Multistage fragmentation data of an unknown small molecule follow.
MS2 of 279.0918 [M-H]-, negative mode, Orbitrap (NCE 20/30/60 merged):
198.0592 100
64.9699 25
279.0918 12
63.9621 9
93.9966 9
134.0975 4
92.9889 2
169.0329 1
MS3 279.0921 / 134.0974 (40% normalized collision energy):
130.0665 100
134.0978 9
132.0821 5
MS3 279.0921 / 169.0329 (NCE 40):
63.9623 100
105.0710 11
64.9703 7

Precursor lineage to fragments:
C12H15N4O2S-, minus C4H6N4 gives C8H9O2S-
{"formula": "C12H16N4O2S", "smiles": "Cc1ccc(S(=O)(=O)N(C)Cc2ncn[nH]2)c(C)c1"}
